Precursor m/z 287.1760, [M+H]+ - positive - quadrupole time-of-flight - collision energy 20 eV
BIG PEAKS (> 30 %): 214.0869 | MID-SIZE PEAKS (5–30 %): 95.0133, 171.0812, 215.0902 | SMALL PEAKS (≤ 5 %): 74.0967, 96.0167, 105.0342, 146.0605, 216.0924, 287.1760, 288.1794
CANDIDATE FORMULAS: C8H24FN6O2P (+1.7 ppm), C17H22N2O2 (+2.1 ppm), C11H24F2N2O4 (-5.9 ppm); 16 CHNOPSFCl formulas within 10 ppm
FORMULA: C17H22N2O2
FRAGMENTS: 214.0869 C13H12NO2+, 146.0605 C9H8NO+, 95.0133 C5H3O2+, 74.0967 C4H12N+
NEUTRAL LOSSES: C4H11N (diethylamine) to 214.0869
SMILES: CCN(CC)C(CNC(=O)c1ccco1)c1ccccc1
